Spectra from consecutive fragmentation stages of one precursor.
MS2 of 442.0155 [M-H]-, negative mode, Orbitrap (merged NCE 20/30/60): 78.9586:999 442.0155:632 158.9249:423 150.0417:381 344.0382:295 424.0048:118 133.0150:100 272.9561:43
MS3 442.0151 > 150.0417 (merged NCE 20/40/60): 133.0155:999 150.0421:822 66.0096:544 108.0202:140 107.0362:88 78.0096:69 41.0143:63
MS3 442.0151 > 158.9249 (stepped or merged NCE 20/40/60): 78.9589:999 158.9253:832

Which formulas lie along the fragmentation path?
C10H14N5O11P2- -(C5H10O10P2)-> C5H4N5O-
C10H14N5O11P2- -(C10H13N5O5)-> HO6P2-
1. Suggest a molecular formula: C10H15N5O11P2
2. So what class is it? Nucleosides, nucleotides, and analogues > Purine nucleotides > Purine ribonucleotides
3. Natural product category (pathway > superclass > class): Carbohydrates / Nucleosides / Purine nucleos(t)ides
4. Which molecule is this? Guanosine Diphosphate
5. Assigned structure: Nc1nc(=O)c2ncn(C3OC(COP(=O)(O)OP(=O)(O)O)C(O)C3O)c2[nH]1
6. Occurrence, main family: Hominidae
